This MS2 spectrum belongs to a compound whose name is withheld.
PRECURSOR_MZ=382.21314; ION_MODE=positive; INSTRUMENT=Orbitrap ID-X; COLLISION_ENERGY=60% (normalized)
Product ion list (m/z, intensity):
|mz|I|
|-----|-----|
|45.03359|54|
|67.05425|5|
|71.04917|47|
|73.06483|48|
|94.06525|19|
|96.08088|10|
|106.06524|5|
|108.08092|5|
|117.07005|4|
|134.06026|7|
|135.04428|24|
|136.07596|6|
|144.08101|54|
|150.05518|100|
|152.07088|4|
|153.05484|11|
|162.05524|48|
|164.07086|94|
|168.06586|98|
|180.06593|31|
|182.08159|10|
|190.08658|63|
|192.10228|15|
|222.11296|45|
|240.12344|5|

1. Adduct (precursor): [M+H]+
2. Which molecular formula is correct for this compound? C22H27N3O3
3. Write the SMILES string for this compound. COCCCn1c(C)cc(C)c(C(=O)NCCc2c[nH]c3ccccc23)c1=O
